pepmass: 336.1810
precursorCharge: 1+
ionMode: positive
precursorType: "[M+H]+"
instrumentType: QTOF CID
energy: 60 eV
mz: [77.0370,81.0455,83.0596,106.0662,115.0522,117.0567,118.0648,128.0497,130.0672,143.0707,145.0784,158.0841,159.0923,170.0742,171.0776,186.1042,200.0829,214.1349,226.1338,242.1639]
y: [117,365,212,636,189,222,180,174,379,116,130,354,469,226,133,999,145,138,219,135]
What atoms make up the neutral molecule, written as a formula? C19H21N5O
SMILES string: Cc1cc(CN2CCN(c3ccnc(-c4ccccc4)n3)CC2)no1
